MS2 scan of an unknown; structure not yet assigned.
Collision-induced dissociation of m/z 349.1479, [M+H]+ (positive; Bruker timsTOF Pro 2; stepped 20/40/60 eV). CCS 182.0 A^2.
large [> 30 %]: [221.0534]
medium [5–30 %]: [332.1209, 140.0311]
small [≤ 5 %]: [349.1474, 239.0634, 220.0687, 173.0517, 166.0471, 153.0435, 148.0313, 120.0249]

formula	C17H18F2N4O2
smiles	Cc1cn(-c2c(F)cccc2F)nc1C(=O)NC1CCC(C(N)=O)C1
